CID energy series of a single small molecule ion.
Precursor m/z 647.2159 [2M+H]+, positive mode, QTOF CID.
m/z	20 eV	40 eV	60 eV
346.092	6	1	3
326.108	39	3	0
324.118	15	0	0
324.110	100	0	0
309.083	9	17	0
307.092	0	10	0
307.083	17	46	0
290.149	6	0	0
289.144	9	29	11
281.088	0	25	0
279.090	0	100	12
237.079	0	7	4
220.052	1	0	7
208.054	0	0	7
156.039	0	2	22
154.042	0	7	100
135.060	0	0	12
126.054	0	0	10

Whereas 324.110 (C15H19ClN3O3+) is the most intense fragment under gentle conditions, 154.042 (C8H9ClN+) prevails under harsh ones.
Question: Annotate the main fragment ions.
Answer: 324.110 C15H19ClN3O3+, 279.090 C14H16ClN2O2+, 154.042 C8H9ClN+
Question: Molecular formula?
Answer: C15H18ClN3O3
Question: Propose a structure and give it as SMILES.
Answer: CC(=O)N1CC(C(=O)NC(C)(C(N)=O)c2cccc(Cl)c2)C1
